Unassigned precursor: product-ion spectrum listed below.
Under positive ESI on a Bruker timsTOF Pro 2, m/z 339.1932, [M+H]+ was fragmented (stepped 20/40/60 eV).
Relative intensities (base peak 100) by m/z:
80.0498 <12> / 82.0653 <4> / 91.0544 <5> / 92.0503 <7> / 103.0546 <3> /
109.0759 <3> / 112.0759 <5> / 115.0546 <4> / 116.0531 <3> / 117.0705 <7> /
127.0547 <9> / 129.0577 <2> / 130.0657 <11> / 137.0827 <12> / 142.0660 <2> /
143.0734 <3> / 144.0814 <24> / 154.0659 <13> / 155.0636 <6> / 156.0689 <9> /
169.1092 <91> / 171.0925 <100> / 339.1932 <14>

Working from [M+H]+: M = 339.1932 - 1.0073 = 338.1859 Da.
10 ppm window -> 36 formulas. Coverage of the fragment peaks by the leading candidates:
C18H22N6O +1.2 ppm, 95%
C15H23FN6O2 -2.2 ppm, 91%
C16H27N4O2P -3.7 ppm, 93%
C15H26N6OS -8.7 ppm, 92%
Fragment-based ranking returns C18H22N6O; error = +1.2 ppm, RDBE = 11.
Taking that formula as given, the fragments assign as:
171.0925 C11H11N2+, loss of C7H12N4O
169.1092 C7H13N4O+, loss of C11H10N2
156.0689 C10H8N2+, loss of C8H15N4O
154.0659 C11H8N+, loss of C7H15N5O
137.0827 C6H9N4+, loss of C12H14N2O
112.0759 C6H10NO+, loss of C12H13N5
92.0503 C6H6N+, loss of C12H17N5O
91.0544 C7H7+, loss of C11H16N6O
80.0498 C5H6N+, loss of C13H17N5O
ID: [nH]1cc(C2CN(Cc3cn[nH]c3-c3cccc(C)c3)CC2OC)nn1  FORMULA: C18H22N6O
